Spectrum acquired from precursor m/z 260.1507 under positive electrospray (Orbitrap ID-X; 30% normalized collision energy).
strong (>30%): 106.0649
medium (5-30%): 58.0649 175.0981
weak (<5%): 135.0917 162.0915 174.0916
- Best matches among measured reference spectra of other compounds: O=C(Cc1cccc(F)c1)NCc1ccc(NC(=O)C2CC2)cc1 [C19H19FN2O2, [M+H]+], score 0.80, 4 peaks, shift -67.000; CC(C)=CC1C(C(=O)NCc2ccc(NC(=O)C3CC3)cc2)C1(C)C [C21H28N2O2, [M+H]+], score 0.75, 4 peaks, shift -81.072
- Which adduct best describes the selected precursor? [M+H]+
- Neutral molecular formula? C13H17N5O
- What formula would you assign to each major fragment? 175.0981 C9H11N4+, 106.0649 C7H8N+, 58.0649 C3H8N+
- Putative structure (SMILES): CC(CN)C(=O)Nc1cccc(Cn2cncn2)c1
